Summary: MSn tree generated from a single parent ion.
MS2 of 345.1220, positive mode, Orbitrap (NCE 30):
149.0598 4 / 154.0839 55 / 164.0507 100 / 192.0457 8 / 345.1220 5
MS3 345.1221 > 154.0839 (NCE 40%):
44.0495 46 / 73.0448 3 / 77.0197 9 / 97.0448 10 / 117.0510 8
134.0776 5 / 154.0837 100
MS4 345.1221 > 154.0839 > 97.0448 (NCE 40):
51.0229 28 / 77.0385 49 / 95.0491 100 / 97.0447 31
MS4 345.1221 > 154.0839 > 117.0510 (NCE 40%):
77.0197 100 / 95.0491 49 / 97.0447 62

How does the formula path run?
C16H17F4N2O2+ -(C10H6FNO2)-> C6H11F3N+ -(F2H5N)-> C6H6F+
C16H17F4N2O2+ -(C10H6FNO2)-> C6H11F3N+ -(FH4N)-> C6H7F2+
{"adduct": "[M+H]+", "formula": "C16H16F4N2O2", "smiles": "O=C1Nc2ccc(F)cc2C1CC(=O)N1CCCC(C(F)(F)F)C1"}
